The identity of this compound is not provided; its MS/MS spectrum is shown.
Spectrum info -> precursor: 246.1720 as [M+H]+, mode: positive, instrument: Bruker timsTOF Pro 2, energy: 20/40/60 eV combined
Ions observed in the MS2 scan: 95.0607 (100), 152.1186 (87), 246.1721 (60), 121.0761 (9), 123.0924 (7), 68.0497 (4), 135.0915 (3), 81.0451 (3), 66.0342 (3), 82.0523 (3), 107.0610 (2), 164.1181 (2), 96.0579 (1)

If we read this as [M+H]+, the neutral should be 246.1720 - 1.0073 = 245.1647 Da.
For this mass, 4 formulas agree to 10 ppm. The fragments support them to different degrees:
C10H20FN5O -1.9 ppm, 93%
C13H19N5 +2.8 ppm, 99%
C12H23NO4 +8.2 ppm, 41%
Selected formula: C13H19N5 (error +2.8 ppm, RDBE 7).
Explained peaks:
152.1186 C8H14N3+, loss of C5H6N2
135.0915 C8H11N2+, loss of C5H9N3
123.0924 C7H11N2+, loss of C6H9N3
121.0761 C7H9N2+, loss of C6H11N3
95.0607 C5H7N2+, loss of C8H13N3
81.0451 C4H5N2+, loss of C9H15N3
68.0497 C4H6N+, loss of C9H14N4
Identified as ({5H,6H,7H,8H-imidazo[1,2-a]pyridin-6-yl}methyl)[(3-methyl-1H-pyrazol-4-yl)methyl]amine (C13H19N5); SMILES: Cc1n[nH]cc1CNCC1CCc2nccn2C1
